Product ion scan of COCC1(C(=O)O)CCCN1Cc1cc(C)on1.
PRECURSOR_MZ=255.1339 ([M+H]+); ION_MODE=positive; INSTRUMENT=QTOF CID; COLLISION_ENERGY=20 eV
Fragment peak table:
96.081 ... 0.08
140.071 ... 0.07
165.103 ... 0.08
172.097 ... 0.19
177.103 ... 0.07
209.129 ... 1.00
223.108 ... 0.11
255.135 ... 0.13
Collision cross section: 155.1
